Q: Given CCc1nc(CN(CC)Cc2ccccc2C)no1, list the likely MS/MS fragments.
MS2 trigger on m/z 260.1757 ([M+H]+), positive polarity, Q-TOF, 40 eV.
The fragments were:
77.0392 9
79.0548 9
103.0547 7
105.0706 100
Ion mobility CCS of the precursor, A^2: 161.0
